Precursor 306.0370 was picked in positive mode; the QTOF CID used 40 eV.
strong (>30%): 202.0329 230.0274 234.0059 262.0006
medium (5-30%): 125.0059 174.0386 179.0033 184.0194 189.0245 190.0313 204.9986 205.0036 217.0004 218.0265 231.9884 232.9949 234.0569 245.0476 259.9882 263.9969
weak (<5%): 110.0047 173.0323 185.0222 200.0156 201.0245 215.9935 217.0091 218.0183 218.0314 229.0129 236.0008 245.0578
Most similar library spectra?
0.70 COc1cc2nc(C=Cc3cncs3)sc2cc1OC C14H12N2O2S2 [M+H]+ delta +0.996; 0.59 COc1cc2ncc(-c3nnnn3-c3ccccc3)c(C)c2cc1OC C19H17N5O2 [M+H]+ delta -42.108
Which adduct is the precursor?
[M+H]+
Neutral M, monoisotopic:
305.0293
Based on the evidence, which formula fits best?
C13H11N3O2S2
Please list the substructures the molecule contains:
methoxy, benzene ring, thiazole
SMILES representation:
COc1cc2nc(C=Cc3csnn3)sc2cc1OC
